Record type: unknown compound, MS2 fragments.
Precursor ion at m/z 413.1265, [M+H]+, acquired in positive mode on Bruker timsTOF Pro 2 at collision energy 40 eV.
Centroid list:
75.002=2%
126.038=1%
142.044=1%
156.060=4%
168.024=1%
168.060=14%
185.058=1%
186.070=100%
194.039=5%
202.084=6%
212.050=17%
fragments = 202.084 C10H11F3N+, 186.070 C7H12N3OS+
formula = C18H19F3N4O2S
rdbe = 10
groups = urea; benzene ring; trifluoromethyl
smiles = O=C(Nc1nnc(C2CCOCC2)s1)NC1(c2ccc(C(F)(F)F)cc2)CC1
name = 1-[5-(oxan-4-yl)-1,3,4-thiadiazol-2-yl]-3-{1-[4-(trifluoromethyl)phenyl]cyclopropyl}urea
